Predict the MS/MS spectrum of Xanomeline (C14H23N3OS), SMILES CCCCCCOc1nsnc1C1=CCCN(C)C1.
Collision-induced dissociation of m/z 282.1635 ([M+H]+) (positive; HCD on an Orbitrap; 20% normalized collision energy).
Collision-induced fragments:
pico 282.164 intens. 100 [C14H24N3OS+]
pico 44.050 intens. 33 [C2H6N+]
pico 198.070 intens. 3 [C8H12N3OS+]
